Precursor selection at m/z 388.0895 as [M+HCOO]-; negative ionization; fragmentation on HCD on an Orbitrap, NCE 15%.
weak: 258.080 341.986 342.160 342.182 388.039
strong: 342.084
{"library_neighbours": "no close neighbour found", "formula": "C13H15F2N5O2S", "fragments": "342.084 C13H14F2N5O2S-", "groups": "sulfonamide; benzene ring; piperazine", "smiles": "c1(C(F)F)cccc(S(=O)(=O)N2CCN(c3ncn[nH]3)CC2)c1"}
